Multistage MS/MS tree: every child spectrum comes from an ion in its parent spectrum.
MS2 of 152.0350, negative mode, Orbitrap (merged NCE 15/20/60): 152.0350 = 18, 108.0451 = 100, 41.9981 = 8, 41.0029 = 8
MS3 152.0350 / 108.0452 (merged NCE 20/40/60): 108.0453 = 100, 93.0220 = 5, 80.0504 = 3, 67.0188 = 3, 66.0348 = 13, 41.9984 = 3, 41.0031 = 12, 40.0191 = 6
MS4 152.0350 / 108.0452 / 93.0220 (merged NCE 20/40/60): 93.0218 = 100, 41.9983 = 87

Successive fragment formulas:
C7H6NO3-, minus CO2 gives C6H6NO-, minus CH3 gives C5H3NO-
Question: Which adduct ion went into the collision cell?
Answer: [M-H]-
Question: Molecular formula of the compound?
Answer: C7H7NO3
Question: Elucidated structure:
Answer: Cc1cc(=O)[nH]cc1C(=O)O
